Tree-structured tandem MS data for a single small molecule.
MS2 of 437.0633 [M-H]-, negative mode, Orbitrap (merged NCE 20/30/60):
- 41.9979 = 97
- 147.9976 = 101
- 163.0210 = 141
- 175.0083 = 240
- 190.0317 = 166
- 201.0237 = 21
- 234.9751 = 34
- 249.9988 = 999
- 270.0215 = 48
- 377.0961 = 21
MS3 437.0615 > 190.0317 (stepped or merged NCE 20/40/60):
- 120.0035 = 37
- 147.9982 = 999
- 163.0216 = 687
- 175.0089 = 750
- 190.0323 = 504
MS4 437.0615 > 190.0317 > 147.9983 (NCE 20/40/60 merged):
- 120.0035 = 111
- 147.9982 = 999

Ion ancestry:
C22H17N2O4S2- -(C12H9NO3S)-> C10H8NOS- -(C2H4N)-> C8H4OS-
FORMULA: C22H18N2O4S2
SMILES: COc1ccc(C2c3sc(=O)[nH]c3SC3C(=O)N(c4ccc(C)cc4)C(=O)C32)cc1
